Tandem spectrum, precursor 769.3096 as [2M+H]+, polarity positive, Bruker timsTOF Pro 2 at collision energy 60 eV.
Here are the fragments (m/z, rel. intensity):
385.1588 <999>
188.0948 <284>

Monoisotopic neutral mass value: 384.1508. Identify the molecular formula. C21H24N2O3S. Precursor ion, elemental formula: C42H49N4O6S2+. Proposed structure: CCc1cc(=O)c2cc(NS(=O)(=O)c3ccc(CC(C)C)cc3)ccc2[nH]1.
